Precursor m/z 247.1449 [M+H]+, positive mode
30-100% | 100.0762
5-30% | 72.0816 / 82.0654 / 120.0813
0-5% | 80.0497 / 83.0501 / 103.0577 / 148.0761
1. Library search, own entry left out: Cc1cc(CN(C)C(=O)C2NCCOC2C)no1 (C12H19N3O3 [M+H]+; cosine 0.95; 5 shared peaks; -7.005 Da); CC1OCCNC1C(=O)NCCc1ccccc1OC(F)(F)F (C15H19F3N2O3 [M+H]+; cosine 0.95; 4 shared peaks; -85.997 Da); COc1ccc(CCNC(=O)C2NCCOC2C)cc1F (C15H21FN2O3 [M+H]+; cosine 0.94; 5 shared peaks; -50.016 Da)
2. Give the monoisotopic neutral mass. 246.1368
3. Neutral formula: C14H18N2O2
4. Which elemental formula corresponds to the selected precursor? C14H19N2O2+
5. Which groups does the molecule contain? amide; secondary amine; benzene ring; morpholine
6. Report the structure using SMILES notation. CC1OCCNC1C(=O)N1CCc2ccccc21
7. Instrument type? Bruker timsTOF Pro 2
8. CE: 40 eV
9. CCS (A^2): 157.8
